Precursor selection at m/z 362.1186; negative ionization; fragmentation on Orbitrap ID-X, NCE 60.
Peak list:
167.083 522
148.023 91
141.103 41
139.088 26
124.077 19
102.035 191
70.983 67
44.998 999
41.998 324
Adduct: [M+HCOO]-
Predicted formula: C16H19N3O2S
Best-matching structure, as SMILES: NC(=O)C1CCCCC1NC(=O)Cc1nsc2ccccc12
